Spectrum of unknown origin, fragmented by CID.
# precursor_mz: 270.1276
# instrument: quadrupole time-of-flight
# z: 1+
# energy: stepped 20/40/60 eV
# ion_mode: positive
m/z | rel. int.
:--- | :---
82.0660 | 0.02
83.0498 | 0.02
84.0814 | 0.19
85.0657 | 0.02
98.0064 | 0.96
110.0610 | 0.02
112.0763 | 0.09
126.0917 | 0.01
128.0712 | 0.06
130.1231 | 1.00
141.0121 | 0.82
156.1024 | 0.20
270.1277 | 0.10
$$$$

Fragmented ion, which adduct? [M+H]+
Which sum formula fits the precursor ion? C12H20N3O2S+
Peak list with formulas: 156.1024 C8H14NO2+; 141.0121 C5H5N2OS+; 130.1231 C7H16NO+; 128.0712 C6H10NO2+; 112.0763 C6H10NO+; 98.0064 C4H4NS+; 84.0814 C5H10N+
Interpret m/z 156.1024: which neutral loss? C4H6N2S
Formula: C12H19N3O2S
IHD? 5
Structural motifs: urea, pyrrolidine, thiazole
Best-matching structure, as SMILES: C1(COCC)CCN(C(=O)NCc2nccs2)C1
Which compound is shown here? 3-(ethoxymethyl)-N-[(1,3-thiazol-2-yl)methyl]pyrrolidine-1-carboxamide
